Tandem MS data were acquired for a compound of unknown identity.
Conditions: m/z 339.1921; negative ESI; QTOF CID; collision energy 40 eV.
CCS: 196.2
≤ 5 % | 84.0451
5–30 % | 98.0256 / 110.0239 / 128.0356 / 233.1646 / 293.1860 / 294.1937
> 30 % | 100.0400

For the [M+HCOO]- case the neutral comes to 339.1921 - 44.9982 = 294.1939 Da.
formula_candidates=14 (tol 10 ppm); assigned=C16H26N2O3; error=-1.5 ppm; rdbe=5
Product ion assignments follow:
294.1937 C16H26N2O3-, loss of CHO2
293.1860 C16H25N2O3-, loss of formic acid from the adduct (CH2O2)
233.1646 C14H21N2O-, loss of C3H6O4
100.0400 C4H6NO2-, loss of C13H21NO3
98.0256 C4H4NO2-, loss of C13H23NO3
Substructures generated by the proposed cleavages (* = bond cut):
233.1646 *CC(*)NC(=O)NCC1C2CC3CC(C2)CC1C3
100.0400 *NC1COCC1O
Formula C16H26N2O3 - structure O=C(NCC1C2CC3CC(C2)CC1C3)NC1COCC1O.
